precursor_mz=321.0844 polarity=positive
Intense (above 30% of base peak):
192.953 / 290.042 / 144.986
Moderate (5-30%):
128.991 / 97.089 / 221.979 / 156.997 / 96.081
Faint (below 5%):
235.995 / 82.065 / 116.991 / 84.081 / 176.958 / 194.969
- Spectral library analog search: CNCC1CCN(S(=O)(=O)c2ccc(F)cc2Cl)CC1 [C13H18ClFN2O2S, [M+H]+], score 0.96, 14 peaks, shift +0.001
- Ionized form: [M+H]+
- Candidate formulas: C14H22ClO2PS (+1.4 ppm), C17H15F2O2P (-2.0 ppm), C12H23Cl2FO2S (-2.7 ppm), C13H18ClFN2O2S (+3.0 ppm), C9H18ClFN2O7 (-4.8 ppm); 81 CHNOPSFCl formulas within 10 ppm
- Determine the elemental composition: C13H18ClFN2O2S
- What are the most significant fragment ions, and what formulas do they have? 290.042 C12H14ClFNO2S+, 235.995 C8H8ClFNO2S+, 221.979 C7H6ClFNO2S+, 192.953 C6H3ClFO2S+, 128.991 C6H3ClF+, 97.089 C6H11N+, 96.081 C6H10N+, 82.065 C5H8N+
- Structure, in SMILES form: CNCC1CCN(S(=O)(=O)c2ccc(Cl)cc2F)CC1
- Instrument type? Bruker timsTOF Pro 2
- Collision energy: 40 eV
- Collision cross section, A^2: 168.0
